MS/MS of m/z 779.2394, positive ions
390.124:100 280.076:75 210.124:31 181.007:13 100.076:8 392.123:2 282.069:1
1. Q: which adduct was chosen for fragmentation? [2M+H]+
2. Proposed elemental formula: C17H19N5O4S
3. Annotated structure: COC1CC(c2nc(C3CC3)no2)N(S(=O)(=O)c2c[nH]c3ncccc23)C1
4. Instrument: Bruker timsTOF Pro 2
5. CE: 40 eV
6. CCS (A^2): 270.5
